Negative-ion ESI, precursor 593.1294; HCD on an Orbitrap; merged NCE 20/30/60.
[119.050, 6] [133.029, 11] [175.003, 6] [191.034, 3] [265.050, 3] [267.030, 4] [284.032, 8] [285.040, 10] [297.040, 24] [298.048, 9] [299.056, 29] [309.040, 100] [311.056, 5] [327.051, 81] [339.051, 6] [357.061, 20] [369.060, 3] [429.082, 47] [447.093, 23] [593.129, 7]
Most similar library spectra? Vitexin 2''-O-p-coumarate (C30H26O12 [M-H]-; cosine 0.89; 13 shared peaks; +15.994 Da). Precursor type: [M-H]-. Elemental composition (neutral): C30H26O13. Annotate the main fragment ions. 429.082 C21H17O10-; 327.051 C17H11O7-; 309.040 C17H9O6-; 299.056 C16H11O6-; 297.040 C16H9O6-. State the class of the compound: Flavonoids. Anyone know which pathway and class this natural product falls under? Shikimates and Phenylpropanoids / Flavonoids / Flavones. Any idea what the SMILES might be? O=C(C=Cc1ccc(O)cc1)OC1C(c2c(O)cc(O)c3c(=O)cc(-c4ccc(O)c(O)c4)oc23)OC(CO)C(O)C1O. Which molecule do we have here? Orientin-2''-O-p-trans-coumarate.
